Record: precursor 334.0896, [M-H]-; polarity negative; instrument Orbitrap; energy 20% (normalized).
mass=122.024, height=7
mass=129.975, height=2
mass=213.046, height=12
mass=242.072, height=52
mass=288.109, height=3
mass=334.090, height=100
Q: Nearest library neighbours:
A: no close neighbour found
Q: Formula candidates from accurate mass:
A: C15H17F4NOS (+0.5 ppm), C12H21N3O4S2 (-1.4 ppm), C12H16ClF2N5O2 (+2.4 ppm), C9H22FN3O5S2 (-4.8 ppm), C7H17Cl2F2N9 (+5.0 ppm); 40 CHNOPSFCl formulas within 5 ppm
Q: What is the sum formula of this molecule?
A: C12H21N3O4S2
Q: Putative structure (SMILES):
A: CN=S(=O)(c1ccc(NS(=O)(=O)CCOC)cc1)N(C)C
Q: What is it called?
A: 4-(2-methoxyethanesulfonamido)-N,N,N-trimethylbenzene-1-sulfonoimidamide
